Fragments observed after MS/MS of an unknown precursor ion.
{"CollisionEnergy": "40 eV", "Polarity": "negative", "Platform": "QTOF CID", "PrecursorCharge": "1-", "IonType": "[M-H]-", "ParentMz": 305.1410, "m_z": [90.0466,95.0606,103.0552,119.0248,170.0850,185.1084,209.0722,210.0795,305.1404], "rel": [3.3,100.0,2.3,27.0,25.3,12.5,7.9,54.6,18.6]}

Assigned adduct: [M-H]-. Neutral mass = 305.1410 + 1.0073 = 306.1483 Da.
The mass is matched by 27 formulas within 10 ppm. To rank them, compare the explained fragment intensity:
C18H18N4O +0.7 ppm, 56%
C8H16F2N10O +2.0 ppm, 56%
C15H19FN4O2 -3.0 ppm, 52%
C16H23N2O2P -4.7 ppm, 52%
C10H20ClFN8 -0.2 ppm, 44%
Rather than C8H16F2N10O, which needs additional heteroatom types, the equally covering C18H18N4O is selected (+0.7 ppm, RDBE 12).
Interpreting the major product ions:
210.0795 C13H10N2O-, loss of C5H7N2
209.0722 C13H9N2O-, loss of C5H8N2
185.1084 C12H13N2-, loss of C6H4N2O
170.0850 C11H10N2-, loss of C7H7N2O
119.0248 C6H3N2O-, loss of C12H14N2
95.0606 C5H7N2-, loss of C13H10N2O
90.0466 C7H6-, loss of C11H11N4O
Output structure Cc1cc(C)n(Cc2ccc(C(=O)Nc3cccnc3)cc2)n1, formula C18H18N4O.
